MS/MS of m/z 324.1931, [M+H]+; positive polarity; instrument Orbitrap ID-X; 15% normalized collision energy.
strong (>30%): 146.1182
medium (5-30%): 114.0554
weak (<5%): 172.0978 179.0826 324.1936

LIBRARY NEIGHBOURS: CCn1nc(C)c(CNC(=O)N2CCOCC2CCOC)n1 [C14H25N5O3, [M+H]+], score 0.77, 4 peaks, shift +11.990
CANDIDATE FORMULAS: C13H26FN3O5 (+0.5 ppm), C9H25N9O2S (+2.0 ppm), C16H25N3O4 (+4.1 ppm); 13 CHNOPSFCl formulas within 5 ppm
FORMULA: C16H25N3O4
PRECURSOR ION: C16H26N3O4+
SMILES: C1COCC(CCOC)N1C(=O)c1[nH]c(C)c(C(N)=O)c1CC
